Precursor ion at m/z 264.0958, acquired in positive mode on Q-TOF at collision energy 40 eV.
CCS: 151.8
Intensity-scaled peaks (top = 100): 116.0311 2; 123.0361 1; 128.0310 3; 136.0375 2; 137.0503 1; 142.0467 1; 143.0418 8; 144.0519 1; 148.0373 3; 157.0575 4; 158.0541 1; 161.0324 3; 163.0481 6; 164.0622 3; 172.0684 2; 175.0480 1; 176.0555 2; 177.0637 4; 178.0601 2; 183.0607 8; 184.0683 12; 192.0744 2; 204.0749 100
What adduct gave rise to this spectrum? [M+H]+
Q: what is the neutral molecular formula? C10H12F3N3O2
Enter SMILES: Cc1cc(C(F)(F)F)nc(N(C)CCC(=O)O)n1
